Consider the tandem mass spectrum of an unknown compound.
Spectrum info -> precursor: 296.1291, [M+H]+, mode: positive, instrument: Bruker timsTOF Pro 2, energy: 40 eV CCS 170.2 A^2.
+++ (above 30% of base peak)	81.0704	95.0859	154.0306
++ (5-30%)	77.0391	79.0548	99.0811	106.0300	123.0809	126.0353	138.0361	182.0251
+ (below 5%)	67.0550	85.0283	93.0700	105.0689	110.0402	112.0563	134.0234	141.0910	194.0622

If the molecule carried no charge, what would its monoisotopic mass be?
295.1220
Assign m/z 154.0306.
C7H5FNO2+
m/z 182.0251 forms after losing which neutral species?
C7H14O
What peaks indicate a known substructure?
77.0391 = phenyl
Elemental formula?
C15H18FNO4
Degree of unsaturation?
7
Candidate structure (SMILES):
CC1CCC(CCC(=O)Nc2ccc(C(=O)O)cc2F)O1
